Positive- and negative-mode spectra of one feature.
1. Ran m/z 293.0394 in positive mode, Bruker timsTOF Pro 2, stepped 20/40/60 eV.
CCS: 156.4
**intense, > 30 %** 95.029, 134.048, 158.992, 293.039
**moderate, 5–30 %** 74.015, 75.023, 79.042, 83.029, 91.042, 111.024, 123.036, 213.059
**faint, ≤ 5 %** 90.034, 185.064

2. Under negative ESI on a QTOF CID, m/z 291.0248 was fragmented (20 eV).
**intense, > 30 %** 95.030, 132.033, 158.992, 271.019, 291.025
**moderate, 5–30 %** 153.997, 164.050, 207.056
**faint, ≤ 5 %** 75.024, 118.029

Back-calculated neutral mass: 292.0321 from 293.0394 as [M+H]+, 292.0321 from 291.0248 as [M-H]-.
Q: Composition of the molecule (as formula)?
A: C13H9FN2O3S
Q: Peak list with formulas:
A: from the [M-H]- precursor, 271.019 C13H7N2O3S-; 158.992 C6H4FO2S-; 153.997 C6H4NO2S-; 132.033 C7H4N2O-; 95.030 C6H4F-
Q: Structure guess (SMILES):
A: O=S(=O)(Nc1noc2ccccc12)c1ccccc1F
